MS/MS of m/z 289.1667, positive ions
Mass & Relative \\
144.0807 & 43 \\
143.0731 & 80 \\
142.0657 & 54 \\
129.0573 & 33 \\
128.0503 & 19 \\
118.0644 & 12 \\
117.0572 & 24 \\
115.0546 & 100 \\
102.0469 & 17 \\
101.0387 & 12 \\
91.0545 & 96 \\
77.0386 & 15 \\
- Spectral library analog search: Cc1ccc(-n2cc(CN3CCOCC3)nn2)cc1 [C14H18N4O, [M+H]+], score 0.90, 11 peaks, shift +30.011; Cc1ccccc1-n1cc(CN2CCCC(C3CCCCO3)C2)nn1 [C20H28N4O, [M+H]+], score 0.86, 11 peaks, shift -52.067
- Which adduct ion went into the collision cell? [M+H]+
- Determine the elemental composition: C15H20N4O2
- Ion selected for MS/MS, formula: C15H21N4O2+
- Main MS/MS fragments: 91.0545 C7H7+, 77.0386 C6H5+
- Translate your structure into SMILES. Cc1ccccc1-n1cc(CN2CC(O)CC2CO)nn1
- Exam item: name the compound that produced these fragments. (3S,5S)-5-(hydroxymethyl)-1-{[1-(2-methylphenyl)-1H-1,2,3-triazol-4-yl]methyl}pyrrolidin-3-ol
- MS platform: Bruker timsTOF Pro 2
- Energy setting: 60 eV
- Collision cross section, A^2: 172.3
